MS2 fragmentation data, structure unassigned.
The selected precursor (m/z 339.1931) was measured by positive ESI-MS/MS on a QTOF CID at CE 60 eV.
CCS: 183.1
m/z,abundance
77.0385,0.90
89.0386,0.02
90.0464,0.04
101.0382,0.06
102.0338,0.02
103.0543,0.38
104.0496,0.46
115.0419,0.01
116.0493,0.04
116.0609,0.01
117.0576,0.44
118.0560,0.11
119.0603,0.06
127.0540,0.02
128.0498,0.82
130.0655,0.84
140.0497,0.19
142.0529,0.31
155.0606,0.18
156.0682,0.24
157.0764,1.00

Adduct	[M+H]+
Neutral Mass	338.1855
Precursor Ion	C18H23N6O+
Fragments	157.0764 C10H9N2+, 128.0498 C9H6N+, 77.0385 C6H5+
Diagnostic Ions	77.0385 = phenyl
Formula	C18H22N6O
Rdbe	11
Groups	methoxy; secondary amine; benzene ring; pyrazole
Smiles	COCc1nc2n(n1)CCCC2NCc1cnn(-c2ccccc2)c1
